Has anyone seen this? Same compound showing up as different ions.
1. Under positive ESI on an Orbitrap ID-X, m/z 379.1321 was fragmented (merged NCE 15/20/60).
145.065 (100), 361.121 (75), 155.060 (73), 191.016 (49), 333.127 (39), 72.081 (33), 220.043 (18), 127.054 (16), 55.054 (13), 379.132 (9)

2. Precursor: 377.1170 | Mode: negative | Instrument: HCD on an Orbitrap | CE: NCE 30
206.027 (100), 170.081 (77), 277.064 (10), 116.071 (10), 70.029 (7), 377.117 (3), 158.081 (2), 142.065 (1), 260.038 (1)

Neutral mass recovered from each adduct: 378.1248 from 379.1321 as [M+H]+; 378.1243 from 377.1170 as [M-H]-.
Molecular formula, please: C18H22N2O5S
Formula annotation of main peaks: from the [M-H]- precursor, 277.064 C13H13N2O3S-, 206.027 C10H8NO2S-, 170.081 C8H12NO3-, 116.071 C5H10NO2-, 70.029 C3H4NO-
2D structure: CC(C)(CNC(=O)CCNS(=O)(=O)c1ccc2ccccc2c1)C(=O)O
